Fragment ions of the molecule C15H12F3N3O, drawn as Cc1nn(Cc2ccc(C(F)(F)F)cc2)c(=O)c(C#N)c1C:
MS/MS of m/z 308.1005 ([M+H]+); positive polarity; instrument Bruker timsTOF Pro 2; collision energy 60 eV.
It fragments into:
- high (above 30% of base peak): 159.042 [C8H6F3+], 109.045 [C7H6F+]
- mid (5-30%): 139.036, 119.030 [C8H4F+], 83.029
- low (below 5%): 147.036, 99.023, 89.038 [C7H5+]
